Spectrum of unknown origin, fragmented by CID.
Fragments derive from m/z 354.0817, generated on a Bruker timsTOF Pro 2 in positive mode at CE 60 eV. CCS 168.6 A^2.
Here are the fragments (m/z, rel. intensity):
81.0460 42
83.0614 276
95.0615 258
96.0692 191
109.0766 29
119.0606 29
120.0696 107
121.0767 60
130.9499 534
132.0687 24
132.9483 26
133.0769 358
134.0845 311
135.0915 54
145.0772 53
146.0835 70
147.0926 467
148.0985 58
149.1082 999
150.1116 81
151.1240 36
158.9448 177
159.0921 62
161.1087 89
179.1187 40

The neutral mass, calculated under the [M+H]+ assumption, is 354.0817 - 1.0073 = 353.0744 Da.
Elemental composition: C15H20BrN3O2, +1.5 ppm, RDBE 7.
Key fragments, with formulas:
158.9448 C5H4BrO+, loss of C10H17N3O
149.1082 C9H13N2+, loss of C6H8BrNO2
147.0926 C9H11N2+, loss of C6H10BrNO2
134.0845 C8H10N2+, loss of C7H11BrNO2
133.0769 C8H9N2+, loss of C7H12BrNO2
130.9499 C4H4Br+, loss of C11H17N3O2
96.0692 C5H8N2+, loss of C10H13BrNO2
95.0615 C5H7N2+, loss of C10H14BrNO2
83.0614 C4H7N2+, loss of C11H14BrNO2
Each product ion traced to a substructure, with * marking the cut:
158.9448 *Cc1ccc(Br)o1
96.0692 *C(*)c1nccn1C
95.0615 *C(*)c1nccn1C
83.0614 *c1nccn1C
What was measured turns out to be Cn1ccnc1C(NCc1ccc(Br)o1)C1CCOCC1, i.e. C15H20BrN3O2.
A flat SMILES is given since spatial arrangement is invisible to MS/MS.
